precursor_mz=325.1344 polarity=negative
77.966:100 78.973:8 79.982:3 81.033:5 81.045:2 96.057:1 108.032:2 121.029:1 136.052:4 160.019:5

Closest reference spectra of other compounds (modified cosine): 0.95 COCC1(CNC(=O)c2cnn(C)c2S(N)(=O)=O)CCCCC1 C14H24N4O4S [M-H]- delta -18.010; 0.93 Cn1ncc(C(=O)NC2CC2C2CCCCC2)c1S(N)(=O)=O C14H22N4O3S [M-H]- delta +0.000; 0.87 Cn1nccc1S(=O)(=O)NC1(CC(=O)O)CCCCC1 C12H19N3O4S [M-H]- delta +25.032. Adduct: [M-H]-. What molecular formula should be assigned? C14H22N4O3S. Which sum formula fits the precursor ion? C14H21N4O3S-. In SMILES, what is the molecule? Cn1ncc(C(=O)NCCC2=CCCCCC2)c1S(N)(=O)=O. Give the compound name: N-[2-(cyclohept-1-en-1-yl)ethyl]-1-methyl-5-sulfamoyl-1H-pyrazole-4-carboxamide. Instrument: Bruker timsTOF Pro 2. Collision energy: 60 eV. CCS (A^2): 174.4.
